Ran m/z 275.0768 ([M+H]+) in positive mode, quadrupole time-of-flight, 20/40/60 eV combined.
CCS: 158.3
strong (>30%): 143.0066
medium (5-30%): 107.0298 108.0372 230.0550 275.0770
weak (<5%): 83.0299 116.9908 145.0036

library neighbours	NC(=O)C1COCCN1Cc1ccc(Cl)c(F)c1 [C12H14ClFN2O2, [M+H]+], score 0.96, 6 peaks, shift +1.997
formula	C12H13ClF2N2O
fragments	230.0550 C11H11ClF2N+, 108.0372 C7H5F+
name	(2S,4R)-1-[(4-chloro-3-fluorophenyl)methyl]-4-fluoropyrrolidine-2-carboxamide
smiles	NC(=O)C1CC(F)CN1Cc1ccc(Cl)c(F)c1
